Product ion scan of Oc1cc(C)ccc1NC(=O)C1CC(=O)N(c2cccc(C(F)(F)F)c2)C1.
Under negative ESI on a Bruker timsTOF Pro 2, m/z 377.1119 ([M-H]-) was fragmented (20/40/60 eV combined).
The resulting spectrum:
122.0613 18 C7H8NO-
132.0454 41 C8H6NO-
160.0502 65
172.0768 9 C11H10NO-
204.0669 100 C11H10NO3-
216.0670 28 C12H10NO3-
254.0450 8 C12H7F3NO2-
377.1135 26 C19H16F3N2O3-
Collision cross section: 191.8
